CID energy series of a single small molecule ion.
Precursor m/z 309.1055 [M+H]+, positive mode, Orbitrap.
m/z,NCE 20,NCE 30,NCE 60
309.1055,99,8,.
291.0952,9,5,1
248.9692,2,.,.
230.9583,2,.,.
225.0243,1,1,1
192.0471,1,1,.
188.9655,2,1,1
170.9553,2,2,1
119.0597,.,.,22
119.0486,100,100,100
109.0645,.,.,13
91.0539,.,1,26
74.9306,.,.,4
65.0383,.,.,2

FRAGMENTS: 119.0486 C8H7O+, 91.0539 C7H7+
FORMULA: C18H16N2OS
SMILES: Cc1ccc(C(=O)Nc2ncc(Cc3ccccc3)s2)cc1
